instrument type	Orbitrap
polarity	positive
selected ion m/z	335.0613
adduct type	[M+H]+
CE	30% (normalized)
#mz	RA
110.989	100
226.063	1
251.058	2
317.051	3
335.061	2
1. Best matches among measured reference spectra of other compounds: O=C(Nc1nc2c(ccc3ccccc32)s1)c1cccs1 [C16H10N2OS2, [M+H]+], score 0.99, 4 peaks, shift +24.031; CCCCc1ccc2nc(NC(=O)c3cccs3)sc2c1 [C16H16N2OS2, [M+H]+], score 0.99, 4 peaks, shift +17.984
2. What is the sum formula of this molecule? C16H15ClN2O2S
3. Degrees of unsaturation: 10
4. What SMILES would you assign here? O=C(NCC1CC(=O)N(c2ccc(Cl)cc2)C1)c1cccs1
